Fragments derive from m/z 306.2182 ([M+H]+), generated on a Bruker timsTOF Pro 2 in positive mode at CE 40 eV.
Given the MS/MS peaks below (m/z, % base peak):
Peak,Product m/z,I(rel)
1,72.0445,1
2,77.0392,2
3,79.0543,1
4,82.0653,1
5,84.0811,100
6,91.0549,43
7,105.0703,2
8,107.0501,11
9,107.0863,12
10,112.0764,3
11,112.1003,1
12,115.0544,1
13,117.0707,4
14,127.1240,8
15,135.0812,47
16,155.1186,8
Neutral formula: C17H27N3O2. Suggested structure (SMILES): CCOc1ccccc1CNC(=O)N1CCCC(N(C)C)C1.
